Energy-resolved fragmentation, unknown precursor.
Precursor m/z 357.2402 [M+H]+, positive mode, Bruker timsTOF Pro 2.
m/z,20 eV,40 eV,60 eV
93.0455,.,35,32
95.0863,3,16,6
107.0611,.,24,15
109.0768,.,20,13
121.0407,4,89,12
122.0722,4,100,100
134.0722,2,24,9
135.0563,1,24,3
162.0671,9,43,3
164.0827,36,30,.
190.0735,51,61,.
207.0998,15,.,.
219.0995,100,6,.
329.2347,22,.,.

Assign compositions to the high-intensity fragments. 219.0995 C9H11N6O+; 207.0998 C8H11N6O+; 190.0735 C8H8N5O+; 164.0827 C8H10N3O+; 162.0671 C8H8N3O+; 95.0863 C7H11+
Formula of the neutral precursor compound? C19H28N6O
2D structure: Cc1c(C(=O)N2CC3(CCCCC3)C2C(C)C)nnn1-c1ccn(C)n1
